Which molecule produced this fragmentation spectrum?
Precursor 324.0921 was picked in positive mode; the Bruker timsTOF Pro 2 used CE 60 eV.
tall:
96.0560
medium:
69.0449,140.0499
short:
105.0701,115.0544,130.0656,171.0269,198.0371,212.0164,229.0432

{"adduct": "[M+H]+", "formula": "C16H13N5OS", "rdbe": "13", "groups": "benzene ring; thiophene; pyrimidine", "smiles": "Cn1ncnc1Cn1cnc2cc(-c3ccccc3)sc2c1=O"}
